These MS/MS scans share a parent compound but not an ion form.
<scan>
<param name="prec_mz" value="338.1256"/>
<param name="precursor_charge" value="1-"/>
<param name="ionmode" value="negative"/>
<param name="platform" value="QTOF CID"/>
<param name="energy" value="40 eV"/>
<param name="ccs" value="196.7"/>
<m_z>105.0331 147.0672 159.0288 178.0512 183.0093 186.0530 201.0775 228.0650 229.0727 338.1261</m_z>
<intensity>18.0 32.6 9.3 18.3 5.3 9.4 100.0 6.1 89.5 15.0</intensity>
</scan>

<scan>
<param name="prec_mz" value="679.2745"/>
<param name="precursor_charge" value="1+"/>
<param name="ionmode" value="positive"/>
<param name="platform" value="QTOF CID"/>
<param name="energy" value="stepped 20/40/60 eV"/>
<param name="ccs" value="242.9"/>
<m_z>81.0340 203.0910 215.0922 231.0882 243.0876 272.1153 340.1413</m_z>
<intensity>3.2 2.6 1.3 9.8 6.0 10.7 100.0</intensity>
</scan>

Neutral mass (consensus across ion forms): 339.1329 from 338.1256 as [M-H]-, 339.1336 from 679.2745 as [2M+H]+
Elemental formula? C17H17N5O3
Peak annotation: from the [M-H]- precursor, 229.0727 C11H9N4O2-; 201.0775 C10H9N4O-; 178.0512 C9H8NO3-; 147.0672 C7H7N4-; 105.0331 C7H5O-
Assigned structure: n1cc(NC(=O)C2CC(=O)N(Cc3ccco3)C2)cc2c(C)n[nH]c12
Record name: 1-[(furan-2-yl)methyl]-N-{3-methyl-1H-pyrazolo[3,4-b]pyridin-5-yl}-5-oxopyrrolidine-3-carboxamide
